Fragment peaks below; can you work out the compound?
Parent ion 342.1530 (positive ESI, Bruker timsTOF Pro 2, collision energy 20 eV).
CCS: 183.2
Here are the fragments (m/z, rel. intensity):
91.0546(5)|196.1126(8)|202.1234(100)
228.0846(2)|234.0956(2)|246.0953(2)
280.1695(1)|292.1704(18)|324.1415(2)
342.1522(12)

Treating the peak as [M+H]+ leaves a neutral of 342.1530 - 1.0073 = 341.1457 Da.
49 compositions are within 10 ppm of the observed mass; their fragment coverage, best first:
C20H23NO2S +2.3 ppm, 100%
C10H21F2N7O2S +3.4 ppm, 100%
C13H20FN7OS +6.8 ppm, 100%
Rather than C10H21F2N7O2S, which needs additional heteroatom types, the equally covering C20H23NO2S is selected (+2.3 ppm, RDBE 10).
Fragment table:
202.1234 C13H16NO+, loss of C7H8OS
91.0546 C7H7+, loss of C13H17NO2S; benzyl/tropylium
Fragments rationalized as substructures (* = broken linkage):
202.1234 *Cc1cccc(NC(=O)C2CCCC2)c1
91.0546 *Cc1ccccc1
Correct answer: O=C(Nc1cccc(CS(=O)Cc2ccccc2)c1)C1CCCC1 with formula C20H23NO2S
Note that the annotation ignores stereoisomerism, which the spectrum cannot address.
